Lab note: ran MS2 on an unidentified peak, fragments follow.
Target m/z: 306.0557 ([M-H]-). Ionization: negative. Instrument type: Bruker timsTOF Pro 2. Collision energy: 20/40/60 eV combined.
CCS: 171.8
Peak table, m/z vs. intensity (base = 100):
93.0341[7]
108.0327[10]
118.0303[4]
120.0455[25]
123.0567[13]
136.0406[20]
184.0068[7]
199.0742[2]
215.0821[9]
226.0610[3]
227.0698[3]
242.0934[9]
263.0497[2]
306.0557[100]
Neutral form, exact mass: 307.0627
Precursor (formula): C13H12N3O4S-
Key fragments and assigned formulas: 184.0068 C7H6NO3S-; 123.0567 C6H7N2O-; 120.0455 C7H6NO-; 118.0303 C7H4NO-; 108.0327 C5H4N2O-; 93.0341 C6H5O-
Deduce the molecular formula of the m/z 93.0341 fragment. C6H5O-
From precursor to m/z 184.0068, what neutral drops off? C6H6N2O
What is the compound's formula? C13H13N3O4S
Double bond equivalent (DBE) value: 9
Which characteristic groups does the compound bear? amide, aniline nitrogen, sulfonamide, benzene ring, pyridine
Structure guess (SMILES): Cn1cccc(NS(=O)(=O)c2ccc(C(N)=O)cc2)c1=O
